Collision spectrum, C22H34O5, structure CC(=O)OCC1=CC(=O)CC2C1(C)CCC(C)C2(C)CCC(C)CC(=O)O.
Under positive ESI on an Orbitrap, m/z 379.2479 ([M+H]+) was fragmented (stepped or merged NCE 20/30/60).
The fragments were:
Mass	Abundance (%)	Ion
301.2164	100	C20H29O2+
361.2372	44	C22H33O4+
379.2481	34	C22H35O5+
283.2059	25	C20H27O+
81.0696	23	C6H9+
119.0853	23	C9H11+
107.0853	21	C8H11+
105.0696	20	C8H9+
